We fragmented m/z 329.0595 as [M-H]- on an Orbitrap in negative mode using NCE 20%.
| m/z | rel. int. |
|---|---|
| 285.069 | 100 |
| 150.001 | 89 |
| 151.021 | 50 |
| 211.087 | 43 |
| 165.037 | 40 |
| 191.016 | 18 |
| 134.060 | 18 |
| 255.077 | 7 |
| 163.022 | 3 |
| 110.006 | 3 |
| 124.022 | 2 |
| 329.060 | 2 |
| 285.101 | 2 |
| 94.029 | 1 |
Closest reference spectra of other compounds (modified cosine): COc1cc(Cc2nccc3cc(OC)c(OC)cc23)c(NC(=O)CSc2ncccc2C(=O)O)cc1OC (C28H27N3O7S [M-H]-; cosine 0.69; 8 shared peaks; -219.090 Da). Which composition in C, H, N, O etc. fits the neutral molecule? C16H14N2O4S. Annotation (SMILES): OC(=O)c1cccnc1SCC(=O)Nc1ccc(C(C)=O)cc1.
